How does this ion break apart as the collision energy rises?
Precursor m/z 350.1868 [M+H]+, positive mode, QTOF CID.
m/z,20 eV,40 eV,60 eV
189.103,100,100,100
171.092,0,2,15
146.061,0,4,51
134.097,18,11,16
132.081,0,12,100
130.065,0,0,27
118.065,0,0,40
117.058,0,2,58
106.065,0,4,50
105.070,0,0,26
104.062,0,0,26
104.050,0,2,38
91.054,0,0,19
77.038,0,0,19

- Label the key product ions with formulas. 189.103 C11H13N2O+; 171.092 C11H11N2+; 146.061 C9H8NO+; 134.097 C9H12N+; 132.081 C9H10N+; 130.065 C9H8N+; 118.065 C8H8N+; 117.058 C8H7N+
- Suggest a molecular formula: C21H23N3O2
- Identify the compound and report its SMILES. CN1CCc2ccc(NCC(=O)N3CCCc4ccccc43)cc2C1=O
- What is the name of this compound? 2-methyl-7-{[2-oxo-2-(1,2,3,4-tetrahydroquinolin-1-yl)ethyl]amino}-1,2,3,4-tetrahydroisoquinolin-1-one
